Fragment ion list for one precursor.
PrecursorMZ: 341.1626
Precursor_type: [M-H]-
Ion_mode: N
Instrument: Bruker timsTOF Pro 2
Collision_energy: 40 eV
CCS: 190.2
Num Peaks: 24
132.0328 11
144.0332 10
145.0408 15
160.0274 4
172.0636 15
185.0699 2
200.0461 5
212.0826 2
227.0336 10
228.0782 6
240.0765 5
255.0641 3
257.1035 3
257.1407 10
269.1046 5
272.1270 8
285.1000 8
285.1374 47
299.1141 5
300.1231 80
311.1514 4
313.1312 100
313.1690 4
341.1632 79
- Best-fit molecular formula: C18H22N4O3
- SMILES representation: CCN1CCCN(C(=O)c2ccc3c(c2)[nH]c(=O)n3C2CC2)CC1=O
- Name: 1-cyclopropyl-5-(4-ethyl-3-oxo-1,4-diazepane-1-carbonyl)-2,3-dihydro-1H-1,3-benzodiazol-2-one
